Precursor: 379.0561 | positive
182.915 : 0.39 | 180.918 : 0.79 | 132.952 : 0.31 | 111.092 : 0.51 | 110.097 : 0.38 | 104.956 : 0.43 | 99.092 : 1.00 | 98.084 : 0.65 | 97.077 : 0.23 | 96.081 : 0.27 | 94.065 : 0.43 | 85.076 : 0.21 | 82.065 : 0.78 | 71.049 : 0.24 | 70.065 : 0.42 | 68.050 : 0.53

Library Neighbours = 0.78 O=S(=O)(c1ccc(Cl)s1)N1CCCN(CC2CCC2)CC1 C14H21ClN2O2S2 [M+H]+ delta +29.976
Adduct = [M+H]+
Formula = C14H19ClN2O4S2
Precursor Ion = C14H20ClN2O4S2+
Fragments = 180.918 C4H2ClO2S2+; 111.092 C6H11N2+; 99.092 C5H11N2+; 98.084 C5H10N2+; 94.065 C6H8N+; 82.065 C5H8N+; 70.065 C4H8N+; 68.050 C4H6N+
Name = 2-{4-[(5-chlorothiophen-2-yl)sulfonyl]-1,4-diazepan-1-yl}-2-cyclopropylacetic acid
Smiles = O=C(O)C(C1CC1)N1CCCN(S(=O)(=O)c2ccc(Cl)s2)CC1
Instrument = Bruker timsTOF Pro 2
Collision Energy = 60 eV
Ccs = 179.4
